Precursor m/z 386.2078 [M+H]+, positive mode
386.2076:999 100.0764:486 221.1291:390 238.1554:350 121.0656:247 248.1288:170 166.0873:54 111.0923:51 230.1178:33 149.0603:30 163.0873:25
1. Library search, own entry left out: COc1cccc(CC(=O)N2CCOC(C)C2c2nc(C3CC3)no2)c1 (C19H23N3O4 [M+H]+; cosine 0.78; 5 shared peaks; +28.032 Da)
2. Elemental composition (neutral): C21H27N3O4
3. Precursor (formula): C21H28N3O4+
4. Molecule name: N-[4-(3-cyclopentyl-1,2,4-oxadiazol-5-yl)oxan-4-yl]-2-(3-methoxyphenyl)acetamide
5. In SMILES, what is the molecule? COc1cccc(CC(=O)NC2(c3nc(C4CCCC4)no3)CCOCC2)c1
6. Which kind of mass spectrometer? Bruker timsTOF Pro 2
7. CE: 20 eV
8. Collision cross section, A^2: 193.9
